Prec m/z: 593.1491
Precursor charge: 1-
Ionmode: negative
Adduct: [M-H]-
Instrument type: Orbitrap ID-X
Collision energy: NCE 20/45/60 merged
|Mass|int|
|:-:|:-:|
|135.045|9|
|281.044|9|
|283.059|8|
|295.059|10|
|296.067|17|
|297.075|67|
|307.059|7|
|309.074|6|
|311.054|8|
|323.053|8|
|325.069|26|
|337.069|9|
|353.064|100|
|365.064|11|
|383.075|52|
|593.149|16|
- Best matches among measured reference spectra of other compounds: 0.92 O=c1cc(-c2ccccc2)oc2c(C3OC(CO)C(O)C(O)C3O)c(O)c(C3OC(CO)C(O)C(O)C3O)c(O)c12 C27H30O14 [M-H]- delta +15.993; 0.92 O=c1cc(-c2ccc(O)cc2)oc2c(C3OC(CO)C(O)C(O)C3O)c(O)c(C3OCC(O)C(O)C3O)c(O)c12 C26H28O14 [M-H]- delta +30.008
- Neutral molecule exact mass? 594.1585
- MolecularFormula: C27H30O15
- Which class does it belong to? Isoflavonoids / Isoflavonoid C-glycosides
- Classify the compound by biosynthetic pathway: Shikimates and Phenylpropanoids > Isoflavonoids
- Give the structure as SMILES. O=c1c(-c2ccc(O)cc2)coc2c(C3OC(CO)C(O)C(O)C3O)c(O)c(C3OC(CO)C(O)C(O)C3O)c(O)c12
- Identify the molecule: Paniculatin
- Reported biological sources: Murraya paniculata, Dalbergia nitidula, Dalbergia monetaria
